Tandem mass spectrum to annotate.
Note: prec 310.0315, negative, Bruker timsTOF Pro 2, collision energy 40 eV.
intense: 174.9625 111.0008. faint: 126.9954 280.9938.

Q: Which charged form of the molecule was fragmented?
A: [M-H]-
Q: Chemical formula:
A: C14H14ClNO3S
Q: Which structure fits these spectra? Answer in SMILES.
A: c1(S(=O)(=O)Nc2ccc(OCC)cc2)ccc(Cl)cc1
